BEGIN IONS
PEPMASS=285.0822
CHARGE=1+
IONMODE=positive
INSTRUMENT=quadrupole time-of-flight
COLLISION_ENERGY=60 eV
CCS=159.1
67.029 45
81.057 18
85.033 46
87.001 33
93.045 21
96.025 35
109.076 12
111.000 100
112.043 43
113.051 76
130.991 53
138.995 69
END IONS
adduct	[M+H]+
formula	C11H13FN4O2S
fragments	130.991 C3H3N2O2S+, 113.051 C5H6FN2+, 111.000 C4H3N2S+, 109.076 C6H9N2+, 96.025 C5H3FN+, 93.045 C5H5N2+, 87.001 C2H3N2S+, 67.029 C3H3N2+
rdbe	7
groups	sulfonamide; pyridine; imidazole; aryl fluoride
smiles	CC(C)n1cnc(S(=O)(=O)Nc2ncccc2F)c1
